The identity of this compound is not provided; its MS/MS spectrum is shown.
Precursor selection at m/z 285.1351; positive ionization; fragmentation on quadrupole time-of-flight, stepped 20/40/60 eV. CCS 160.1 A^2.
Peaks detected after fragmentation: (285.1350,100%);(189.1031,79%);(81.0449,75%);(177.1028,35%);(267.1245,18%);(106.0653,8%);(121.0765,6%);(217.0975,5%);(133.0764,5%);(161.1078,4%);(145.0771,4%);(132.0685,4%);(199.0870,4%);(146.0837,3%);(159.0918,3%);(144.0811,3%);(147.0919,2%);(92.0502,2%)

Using [M+H]+, the arithmetic 285.1351 - 1.0073 gives 284.1278 Da for M.
The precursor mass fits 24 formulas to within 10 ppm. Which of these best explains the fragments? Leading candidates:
C15H16N4O2 +1.8 ppm, 98%
C12H17FN4O3 -2.3 ppm, 89%
C10H17ClN8 +4.8 ppm, 91%
C8H13FN10O +7.2 ppm, 90%
In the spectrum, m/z 267.1245 is attributed to C15H15N4O+ from C15H16N4O2, which C10H17ClN8 cannot reproduce.
Most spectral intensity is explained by C15H16N4O2; it sits at +1.8 ppm with RDBE 10.
Key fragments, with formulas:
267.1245 C15H15N4O+, loss of water (H2O)
217.0975 C12H13N2O2+, loss of C3H4N2
189.1031 C11H13N2O+, loss of C4H4N2O
177.1028 C10H13N2O+, loss of C5H4N2O
121.0765 C7H9N2+, loss of C8H8N2O2
106.0653 C7H8N+, loss of C8H9N3O2
81.0449 C4H5N2+, loss of C11H12N2O2
Which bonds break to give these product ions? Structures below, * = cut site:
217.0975 *CC(=O)Nc1cccc(N2CCCC2=O)c1
177.1028 *Nc1cccc(N2CCCC2=O)c1
81.0449 *Cn1cccn1
Record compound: N-[3-(2-oxopyrrolidin-1-yl)phenyl]-2-(1H-pyrazol-1-yl)acetamide [C15H16N4O2] c1ccn(CC(=O)Nc2cccc(N3CCCC3=O)c2)n1
